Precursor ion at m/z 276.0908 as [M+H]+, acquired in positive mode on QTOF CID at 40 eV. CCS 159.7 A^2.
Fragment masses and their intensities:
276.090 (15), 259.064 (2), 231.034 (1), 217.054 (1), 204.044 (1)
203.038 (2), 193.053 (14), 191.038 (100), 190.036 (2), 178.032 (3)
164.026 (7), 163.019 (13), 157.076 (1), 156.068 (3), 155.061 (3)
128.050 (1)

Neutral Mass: 275.0825
Candidate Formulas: C14H14ClN3O (+3.6 ppm), C7H16F2N3O4P (-4.1 ppm), C13H14N3O2P (+4.2 ppm); 30 CHNOPSFCl formulas within 10 ppm
Formula: C14H14ClN3O
Smiles: c1cc(Cl)c2nccc(N(C)C3CCNC3=O)c2c1
